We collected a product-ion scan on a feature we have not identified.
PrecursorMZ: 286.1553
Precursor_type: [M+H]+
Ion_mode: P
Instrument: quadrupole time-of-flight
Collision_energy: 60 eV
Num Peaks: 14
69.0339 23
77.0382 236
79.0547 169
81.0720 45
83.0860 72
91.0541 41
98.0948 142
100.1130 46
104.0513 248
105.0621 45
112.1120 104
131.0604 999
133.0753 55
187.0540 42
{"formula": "C16H19N3O2", "smiles": "O=C(Cn1c(=O)cnc2ccccc21)N1CCCCCC1", "name": "1-[2-(azepan-1-yl)-2-oxoethyl]-1,2-dihydroquinoxalin-2-one"}
